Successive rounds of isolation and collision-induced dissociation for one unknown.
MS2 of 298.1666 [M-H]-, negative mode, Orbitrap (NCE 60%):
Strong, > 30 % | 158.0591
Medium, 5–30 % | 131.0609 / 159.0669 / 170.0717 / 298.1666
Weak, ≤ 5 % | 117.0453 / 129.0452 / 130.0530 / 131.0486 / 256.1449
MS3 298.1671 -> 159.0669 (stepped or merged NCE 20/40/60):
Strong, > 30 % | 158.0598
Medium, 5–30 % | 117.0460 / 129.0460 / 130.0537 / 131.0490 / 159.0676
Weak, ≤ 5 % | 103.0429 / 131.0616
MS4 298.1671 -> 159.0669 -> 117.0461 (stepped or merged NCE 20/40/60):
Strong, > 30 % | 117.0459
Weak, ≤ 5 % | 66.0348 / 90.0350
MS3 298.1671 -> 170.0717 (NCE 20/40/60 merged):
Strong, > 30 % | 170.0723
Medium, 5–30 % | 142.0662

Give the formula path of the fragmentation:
C16H20N5O- -(C8H13NO)-> C8H7N4- -(CH2N2)-> C7H5N2-
{"formula": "C16H21N5O", "smiles": "O=C(CCC1CCNCC1)Nc1ccc(-c2ncn[nH]2)cc1"}
